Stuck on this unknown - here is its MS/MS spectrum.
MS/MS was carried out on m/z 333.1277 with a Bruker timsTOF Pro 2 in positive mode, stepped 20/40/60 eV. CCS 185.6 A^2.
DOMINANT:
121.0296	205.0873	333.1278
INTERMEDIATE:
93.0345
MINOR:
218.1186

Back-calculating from [M+H]+, 333.1277 - 1.0073 yields a neutral mass of 332.1204 Da.
My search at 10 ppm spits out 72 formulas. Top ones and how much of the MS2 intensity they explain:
C10H20N8OS2 +0.8 ppm, 100%
C12H15F3N6O2 -1.3 ppm, 100%
C11H19F3N2O6 +2.7 ppm, 100%
C17H20N2O3S +2.9 ppm, 100%
C17H20N2O3S and C10H20N8OS2 explain the fragments about equally well. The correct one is C17H20N2O3S (+2.9 ppm, RDBE 9).
How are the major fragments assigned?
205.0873 C12H13O3+, loss of C5H8N2S
121.0296 C7H5O2+, loss of C10H16N2OS
93.0345 C6H5O+, loss of C11H16N2O2S
Substructure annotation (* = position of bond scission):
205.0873 *C(=O)c1ccc(OC2CCOCC2)cc1
121.0296 *Oc1ccc(C(*)=O)cc1
93.0345 *Oc1ccc(*)cc1
Conclusion: N-methyl-N-(4-methyl-1,3-thiazol-2-yl)-4-(oxan-4-yloxy)benzamide, C17H20N2O3S, Cc1csc(N(C)C(=O)c2ccc(OC3CCOCC3)cc2)n1.
